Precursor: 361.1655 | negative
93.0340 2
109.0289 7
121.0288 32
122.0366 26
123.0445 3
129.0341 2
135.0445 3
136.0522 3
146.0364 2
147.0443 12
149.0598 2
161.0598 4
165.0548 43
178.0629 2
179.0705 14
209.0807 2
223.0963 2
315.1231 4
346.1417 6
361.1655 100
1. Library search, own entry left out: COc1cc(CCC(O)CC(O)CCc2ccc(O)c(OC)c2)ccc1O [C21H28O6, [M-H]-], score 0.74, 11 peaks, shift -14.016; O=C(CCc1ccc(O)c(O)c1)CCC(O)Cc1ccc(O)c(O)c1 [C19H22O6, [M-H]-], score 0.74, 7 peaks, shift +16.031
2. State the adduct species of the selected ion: [M-H]-
3. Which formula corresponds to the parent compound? C20H26O6
4. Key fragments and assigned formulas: 346.1417 C19H22O6-; 315.1231 C18H19O5-; 179.0705 C10H11O3-; 165.0548 C9H9O3-; 147.0443 C9H7O2-; 122.0366 C7H6O2-; 121.0288 C7H5O2-; 109.0289 C6H5O2-
5. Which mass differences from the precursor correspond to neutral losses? CH3 (a methyl radical) to 346.1417
6. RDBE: 8
7. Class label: Dibenzylbutane lignans
8. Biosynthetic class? Shikimates and Phenylpropanoids / Lignans
9. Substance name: Secoisolariciresinol
10. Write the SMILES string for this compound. COc1cc(CC(CO)C(CO)Cc2ccc(O)c(OC)c2)ccc1O
11. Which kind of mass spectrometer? Orbitrap ID-X
12. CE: merged NCE 20/45/60
